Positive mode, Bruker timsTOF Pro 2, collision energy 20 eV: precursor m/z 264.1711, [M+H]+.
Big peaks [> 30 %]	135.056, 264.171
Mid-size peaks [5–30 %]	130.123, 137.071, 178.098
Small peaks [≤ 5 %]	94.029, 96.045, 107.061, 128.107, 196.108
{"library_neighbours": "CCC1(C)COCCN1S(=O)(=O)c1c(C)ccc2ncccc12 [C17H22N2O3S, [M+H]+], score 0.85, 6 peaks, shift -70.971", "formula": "C14H21N3O2", "fragments": "196.108 C9H14N3O2+, 178.098 C9H12N3O+, 137.071 C7H9N2O+, 135.056 C7H7N2O+, 130.123 C7H16NO+", "smiles": "CCC1(C)COCCN1C(=O)c1cnc(C)nc1C", "name": "4-(2,4-dimethylpyrimidine-5-carbonyl)-3-ethyl-3-methylmorpholine"}
